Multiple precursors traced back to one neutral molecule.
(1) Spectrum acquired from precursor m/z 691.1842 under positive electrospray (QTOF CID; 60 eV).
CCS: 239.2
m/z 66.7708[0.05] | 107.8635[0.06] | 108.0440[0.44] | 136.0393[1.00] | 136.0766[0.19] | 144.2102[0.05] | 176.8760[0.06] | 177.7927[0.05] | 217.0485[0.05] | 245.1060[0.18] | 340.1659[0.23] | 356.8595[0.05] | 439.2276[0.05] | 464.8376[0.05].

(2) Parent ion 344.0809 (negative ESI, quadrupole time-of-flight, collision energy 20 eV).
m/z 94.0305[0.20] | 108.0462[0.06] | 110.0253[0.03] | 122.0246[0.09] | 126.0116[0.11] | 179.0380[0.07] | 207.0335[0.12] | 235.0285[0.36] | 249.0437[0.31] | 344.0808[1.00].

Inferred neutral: 345.0885 from 691.1842 as [2M+H]+, 345.0882 from 344.0809 as [M-H]-
FORMULA: C17H16ClN3O3
FRAGMENTS: from the [2M+H]+ precursor, 136.0393 C7H6NO2+, 108.0440 C6H6NO+
SMILES: O=C(Cn1ccccc1=O)NC1CCN(c2cccc(Cl)c2)C1=O
